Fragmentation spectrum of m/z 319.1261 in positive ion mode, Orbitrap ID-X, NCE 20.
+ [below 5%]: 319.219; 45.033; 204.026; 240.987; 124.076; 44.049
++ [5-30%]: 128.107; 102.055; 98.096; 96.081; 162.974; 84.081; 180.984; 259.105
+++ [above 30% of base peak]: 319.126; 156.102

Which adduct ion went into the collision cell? [M+H]+
Enter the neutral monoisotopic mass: 318.1191
Q: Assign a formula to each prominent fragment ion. 156.102 C8H14NO2+, 128.107 C7H14NO+, 102.055 C4H8NO2+, 98.096 C6H12N+, 96.081 C6H10N+
Neutral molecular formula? C14H17F3N2O3
Unsaturation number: 6
Notes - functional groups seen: amide; methoxy; pyridine; pyrrolidine; trifluoromethyl
Structure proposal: COCC(=O)N1CCC(COc2cccc(C(F)(F)F)n2)C1
